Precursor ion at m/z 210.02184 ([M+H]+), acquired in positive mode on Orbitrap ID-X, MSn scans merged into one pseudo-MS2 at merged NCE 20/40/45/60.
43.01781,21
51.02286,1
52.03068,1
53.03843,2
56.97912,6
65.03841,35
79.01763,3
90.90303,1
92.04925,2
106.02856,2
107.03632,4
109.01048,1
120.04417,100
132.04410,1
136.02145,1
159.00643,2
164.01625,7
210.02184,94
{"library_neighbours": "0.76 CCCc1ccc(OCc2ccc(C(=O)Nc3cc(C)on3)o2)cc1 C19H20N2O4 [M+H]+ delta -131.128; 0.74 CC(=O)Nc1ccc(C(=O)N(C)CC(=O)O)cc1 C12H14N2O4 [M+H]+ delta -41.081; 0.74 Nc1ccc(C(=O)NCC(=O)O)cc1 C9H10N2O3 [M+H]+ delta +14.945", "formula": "C9H7NO3S", "neutral_losses": "CH2O2 (formic acid (or H2O + CO)) to 164.01625", "rdbe": "7", "groups": "carboxylic acid; furan; thiazole", "smiles": "Cc1ccc(-c2nc(C(=O)O)cs2)o1"}
